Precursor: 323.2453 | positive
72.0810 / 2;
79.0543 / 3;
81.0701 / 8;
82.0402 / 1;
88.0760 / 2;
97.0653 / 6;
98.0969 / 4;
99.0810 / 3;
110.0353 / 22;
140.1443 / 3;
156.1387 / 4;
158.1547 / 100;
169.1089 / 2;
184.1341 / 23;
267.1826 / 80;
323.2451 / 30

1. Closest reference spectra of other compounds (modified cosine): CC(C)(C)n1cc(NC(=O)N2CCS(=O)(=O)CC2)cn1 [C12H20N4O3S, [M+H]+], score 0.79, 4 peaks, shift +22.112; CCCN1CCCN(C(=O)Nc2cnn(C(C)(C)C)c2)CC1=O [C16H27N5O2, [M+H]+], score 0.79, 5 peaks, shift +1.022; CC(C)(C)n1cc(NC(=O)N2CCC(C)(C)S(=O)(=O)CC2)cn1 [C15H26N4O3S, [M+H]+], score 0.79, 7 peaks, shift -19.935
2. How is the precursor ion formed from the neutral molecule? [M+H]+
3. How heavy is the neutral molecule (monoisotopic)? 322.2369
4. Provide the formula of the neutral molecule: C17H30N4O2
5. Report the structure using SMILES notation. C(CC)N(CC1CCCCO1)C(=O)Nc1cnn(C(C)(C)C)c1
6. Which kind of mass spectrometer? Bruker timsTOF Pro 2
7. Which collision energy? stepped 20/40/60 eV
8. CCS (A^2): 188.4
